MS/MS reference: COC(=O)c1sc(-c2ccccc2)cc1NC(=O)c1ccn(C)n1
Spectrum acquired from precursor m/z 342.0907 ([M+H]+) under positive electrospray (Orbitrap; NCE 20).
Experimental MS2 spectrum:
109.039, 59 / 127.050, 115 / 310.065, 999
